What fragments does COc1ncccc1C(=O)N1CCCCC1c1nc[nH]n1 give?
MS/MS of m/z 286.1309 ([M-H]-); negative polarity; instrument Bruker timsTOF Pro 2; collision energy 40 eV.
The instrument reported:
78.0352 | 6 C5H4N-; 92.0141 | 5 C5H2NO-; 93.0222 | 7 C3HN4-; 94.0307 | 100 C5H4NO-; 107.0494 | 13; 118.0403 | 20 C6H4N3-; 119.0248 | 23 C6H3N2O-; 134.0722 | 46 C7H8N3-; 137.0361 | 36 C6H5N2O2-; 151.0984 | 5 C7H11N4-; 177.0787 | 31 C8H9N4O-; 185.0723 | 5 C11H9N2O-; 199.0546 | 6; 200.0577 | 5 C9H6N5O-; 203.0820 | 10 C11H11N2O2-; 212.0579 | 7 C10H6N5O-; 227.0943 | 7 C12H11N4O-; 252.0887 | 7 C13H10N5O-; 254.1053 | 22 C13H12N5O-; 286.1308 | 11 C14H16N5O2-
Ion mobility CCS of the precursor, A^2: 168.3
